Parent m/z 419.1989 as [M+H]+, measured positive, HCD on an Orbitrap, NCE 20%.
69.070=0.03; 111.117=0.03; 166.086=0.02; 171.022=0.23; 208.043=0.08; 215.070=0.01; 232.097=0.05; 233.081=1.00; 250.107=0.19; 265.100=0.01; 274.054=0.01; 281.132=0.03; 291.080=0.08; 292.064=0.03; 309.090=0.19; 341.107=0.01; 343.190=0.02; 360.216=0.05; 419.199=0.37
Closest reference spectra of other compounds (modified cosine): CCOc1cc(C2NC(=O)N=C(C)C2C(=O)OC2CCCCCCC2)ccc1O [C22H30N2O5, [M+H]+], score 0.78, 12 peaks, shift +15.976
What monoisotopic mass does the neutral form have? 418.1926
Formulas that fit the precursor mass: C13H30N4O11 (+1.2 ppm), C21H33F2O2PS (+2.2 ppm), C22H30N2O4S (-2.4 ppm), C15H35N2O7PS (+3.3 ppm), C22H36ClFS2 (-3.5 ppm); 66 CHNOPSFCl formulas within 5 ppm
Molecular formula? C22H30N2O4S
Which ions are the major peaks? 250.107 C13H16NO4+; 233.081 C13H13O4+; 171.022 C6H7N2O2S+
Seeing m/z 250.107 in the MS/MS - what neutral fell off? C9H15NS
Indicative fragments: 69.070 = prenyl cation
Canonical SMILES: COc1ccc(OC)c(C2NC(=S)NC(C)=C2C(=O)OC2CCC(C)C(C)C2)c1
